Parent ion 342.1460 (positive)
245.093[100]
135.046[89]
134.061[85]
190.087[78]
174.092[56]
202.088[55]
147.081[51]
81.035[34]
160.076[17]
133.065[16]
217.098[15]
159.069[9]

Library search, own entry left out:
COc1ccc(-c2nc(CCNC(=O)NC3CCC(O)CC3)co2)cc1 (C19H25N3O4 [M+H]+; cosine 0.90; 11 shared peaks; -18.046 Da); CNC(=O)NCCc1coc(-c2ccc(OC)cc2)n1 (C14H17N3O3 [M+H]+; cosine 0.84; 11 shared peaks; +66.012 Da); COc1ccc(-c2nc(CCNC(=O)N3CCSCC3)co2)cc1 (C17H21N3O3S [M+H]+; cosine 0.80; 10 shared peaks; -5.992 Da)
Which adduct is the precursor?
[M+H]+
Which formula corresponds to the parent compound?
C18H19N3O4
Fragment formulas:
245.093 C13H13N2O3+, 217.098 C12H13N2O2+, 202.088 C12H12NO2+, 190.087 C11H12NO2+, 174.092 C11H12NO+, 160.076 C10H10NO+, 134.061 C8H8NO+, 81.035 C5H5O+
Determine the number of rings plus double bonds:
11
Please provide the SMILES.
COc1ccc(-c2nc(CCNC(=O)NCc3ccco3)co2)cc1
Known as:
1-[(furan-2-yl)methyl]-3-{2-[2-(4-methoxyphenyl)-1,3-oxazol-4-yl]ethyl}urea
Instrument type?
Bruker timsTOF Pro 2
Energy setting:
40 eV
CCS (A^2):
181.7
